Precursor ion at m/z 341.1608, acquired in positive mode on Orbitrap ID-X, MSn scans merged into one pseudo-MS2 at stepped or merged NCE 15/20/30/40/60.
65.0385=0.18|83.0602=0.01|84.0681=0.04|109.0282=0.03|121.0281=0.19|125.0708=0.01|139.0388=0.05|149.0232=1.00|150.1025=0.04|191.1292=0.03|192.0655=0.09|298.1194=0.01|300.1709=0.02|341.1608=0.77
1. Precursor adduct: [M+H]+
2. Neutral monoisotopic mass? 340.1535
3. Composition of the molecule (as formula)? C18H20N4O3
4. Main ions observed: 192.0655 C10H10NO3+, 150.1025 C8H12N3+, 149.0232 C8H5O3+, 121.0281 C7H5O2+, 65.0385 C5H5+
5. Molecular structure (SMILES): Cc1cnc(CN2CCN(C(=O)c3ccc4c(c3)OCO4)CC2)nc1
